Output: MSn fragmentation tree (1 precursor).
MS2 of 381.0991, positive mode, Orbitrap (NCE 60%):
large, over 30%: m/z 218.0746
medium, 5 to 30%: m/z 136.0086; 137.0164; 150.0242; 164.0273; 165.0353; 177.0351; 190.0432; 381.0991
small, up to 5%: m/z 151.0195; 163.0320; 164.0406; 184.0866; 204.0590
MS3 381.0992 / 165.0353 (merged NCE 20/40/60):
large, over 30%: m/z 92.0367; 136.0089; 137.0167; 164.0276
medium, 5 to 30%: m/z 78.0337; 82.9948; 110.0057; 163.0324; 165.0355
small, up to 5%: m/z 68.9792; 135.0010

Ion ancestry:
C17H16F3N4OS+, minus C10H9F3NO gives C7H7N3S+
{"adduct": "[M+H]+", "formula": "C17H15F3N4OS", "name": "2-[(1-{[1,3]thiazolo[4,5-c]pyridin-2-yl}pyrrolidin-3-yl)methoxy]-6-(trifluoromethyl)pyridine", "smiles": "FC(F)(F)c1cccc(OCC2CCN(c3nc4cnccc4s3)C2)n1"}
